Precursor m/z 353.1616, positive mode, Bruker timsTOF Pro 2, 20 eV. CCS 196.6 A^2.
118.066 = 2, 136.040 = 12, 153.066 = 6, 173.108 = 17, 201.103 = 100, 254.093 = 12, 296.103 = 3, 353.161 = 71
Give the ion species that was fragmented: [M+H]+. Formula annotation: C19H20N4O3. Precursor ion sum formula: C19H21N4O3+. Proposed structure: Cn1cc(C(=O)NC2CC(=O)N(C3CC3)C2c2cccnc2)ccc1=O.
